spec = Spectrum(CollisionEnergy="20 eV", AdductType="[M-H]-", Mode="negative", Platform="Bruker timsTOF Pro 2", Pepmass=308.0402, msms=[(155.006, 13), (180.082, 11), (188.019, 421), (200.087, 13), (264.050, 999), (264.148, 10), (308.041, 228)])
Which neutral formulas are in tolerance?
C14H12FNO4S (+1.2 ppm), C13H11NO8 (-3.2 ppm), C11H11ClF3N3O2 (-5.5 ppm), C7H17Cl2N3O6 (-6.4 ppm), C6H11ClF3N5O4 (+7.5 ppm); 62 CHNOPSFCl formulas within 10 ppm
Empirical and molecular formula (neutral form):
C14H12FNO4S
Exercise: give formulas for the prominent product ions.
264.050 C13H11FNO2S-; 188.019 C7H7FNO2S-
What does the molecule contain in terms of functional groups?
carboxylic acid; sulfonamide; benzene ring; aryl fluoride
What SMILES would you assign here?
O=C(O)c1cccc(S(=O)(=O)NCc2ccccc2F)c1
Name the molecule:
3-{[(2-fluorophenyl)methyl]sulfamoyl}benzoic acid
